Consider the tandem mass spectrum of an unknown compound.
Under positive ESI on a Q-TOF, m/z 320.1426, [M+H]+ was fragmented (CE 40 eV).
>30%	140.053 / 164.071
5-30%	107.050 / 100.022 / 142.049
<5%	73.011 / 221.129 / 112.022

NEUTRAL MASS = 319.1354
PRECURSOR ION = C16H22N3O2S+
FRAGMENTS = 164.071 C9H10NO2+, 140.053 C7H10NS+, 107.050 C7H7O+
FORMULA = C16H21N3O2S
RDBE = 8
GROUPS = amide, secondary amine, benzene ring, thiazole
SMILES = Cc1csc(C(C)(C)NCc2cccc(OCC(N)=O)c2)n1
